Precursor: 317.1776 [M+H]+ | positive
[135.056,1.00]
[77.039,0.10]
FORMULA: C17H21FN4O
DIAGNOSTIC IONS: 77.039 = phenyl
SMILES: C(=O)(NCC(c1cccc(F)c1)N(C)C)c1cc(C2CC2)[nH]n1
INSTRUMENT: Bruker timsTOF Pro 2
COLLISION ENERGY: 40 eV
CCS: 179.8
